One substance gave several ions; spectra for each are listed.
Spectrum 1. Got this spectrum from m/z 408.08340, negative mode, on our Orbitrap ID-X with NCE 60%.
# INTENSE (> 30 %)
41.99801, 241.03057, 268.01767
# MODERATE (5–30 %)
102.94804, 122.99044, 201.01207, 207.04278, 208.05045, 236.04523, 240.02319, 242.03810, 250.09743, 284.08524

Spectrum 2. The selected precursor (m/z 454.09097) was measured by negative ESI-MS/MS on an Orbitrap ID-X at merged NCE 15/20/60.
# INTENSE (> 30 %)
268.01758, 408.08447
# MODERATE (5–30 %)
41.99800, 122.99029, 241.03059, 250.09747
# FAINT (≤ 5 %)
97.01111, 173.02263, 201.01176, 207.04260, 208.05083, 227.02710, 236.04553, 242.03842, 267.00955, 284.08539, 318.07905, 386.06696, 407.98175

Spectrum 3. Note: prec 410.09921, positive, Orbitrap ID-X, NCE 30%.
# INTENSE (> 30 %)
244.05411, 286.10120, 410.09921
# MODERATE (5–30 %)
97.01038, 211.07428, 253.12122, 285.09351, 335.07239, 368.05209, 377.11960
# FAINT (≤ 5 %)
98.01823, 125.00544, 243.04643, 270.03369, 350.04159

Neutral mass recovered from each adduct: 409.0907 from 408.08340 as [M-H]-; 409.0928 from 454.09097 as [M+HCOO]-; 409.0919 from 410.09921 as [M+H]+.
Which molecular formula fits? C21H19N3O2S2. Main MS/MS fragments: from the [M-H]- precursor, 268.01767 C13H6N3O2S-; 250.09743 C15H12N3O-; 242.03810 C12H8N3OS-; 122.99044 C6H3OS-; 41.99801 CNO-. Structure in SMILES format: CC(C)N1C(=O)c2cccnc2Sc2cc(NC(=O)Cc3ccsc3)ccc21.
